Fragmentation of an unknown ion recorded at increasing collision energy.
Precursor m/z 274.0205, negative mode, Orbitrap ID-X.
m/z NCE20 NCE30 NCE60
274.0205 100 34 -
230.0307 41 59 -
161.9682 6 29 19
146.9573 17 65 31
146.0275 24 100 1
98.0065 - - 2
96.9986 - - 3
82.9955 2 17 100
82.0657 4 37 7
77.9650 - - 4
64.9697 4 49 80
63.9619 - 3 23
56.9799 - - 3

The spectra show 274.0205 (C10H12NO4S2-) as the strongest signal at low energy, with 82.9955 (C4H3S-) taking its place at high energy.
{"adduct": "[M-H]-", "formula": "C10H13NO4S2", "smiles": "O=C(O)C1CCN(S(=O)(=O)c2ccsc2)CC1"}
